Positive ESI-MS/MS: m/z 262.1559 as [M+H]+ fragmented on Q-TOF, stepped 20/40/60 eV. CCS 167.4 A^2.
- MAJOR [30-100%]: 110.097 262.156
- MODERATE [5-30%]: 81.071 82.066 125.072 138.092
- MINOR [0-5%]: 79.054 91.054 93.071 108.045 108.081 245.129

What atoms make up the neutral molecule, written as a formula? C14H19N3O2. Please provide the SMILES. O=C(NCc1cncc(O)c1)C12CCCC1NCC2.
